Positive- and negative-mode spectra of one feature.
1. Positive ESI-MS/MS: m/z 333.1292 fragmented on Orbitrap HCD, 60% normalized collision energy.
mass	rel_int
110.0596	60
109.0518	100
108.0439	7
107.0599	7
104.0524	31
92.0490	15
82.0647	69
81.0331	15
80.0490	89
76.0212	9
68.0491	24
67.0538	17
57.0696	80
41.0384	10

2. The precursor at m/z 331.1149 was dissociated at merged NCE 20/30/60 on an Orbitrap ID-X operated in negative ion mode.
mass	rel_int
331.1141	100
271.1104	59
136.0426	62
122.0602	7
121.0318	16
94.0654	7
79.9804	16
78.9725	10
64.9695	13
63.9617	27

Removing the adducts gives 332.1219 from 333.1292 as [M+H]+, 332.1222 from 331.1149 as [M-H]-.
So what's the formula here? C14H24N2O3S2. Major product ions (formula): from the [M+H]+ precursor, 110.0596 C6H8NO+; 109.0518 C6H7NO+; 82.0647 C5H8N+; 80.0490 C5H6N+; 57.0696 C4H9+. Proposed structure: CC(C)CS(=O)(=O)NCC(c1ccoc1)N1CCSCC1.
